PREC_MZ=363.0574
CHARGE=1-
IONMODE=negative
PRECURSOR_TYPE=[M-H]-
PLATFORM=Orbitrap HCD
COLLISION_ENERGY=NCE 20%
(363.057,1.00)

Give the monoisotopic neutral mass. 364.0648
What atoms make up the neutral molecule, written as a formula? C17H17ClN2O3S
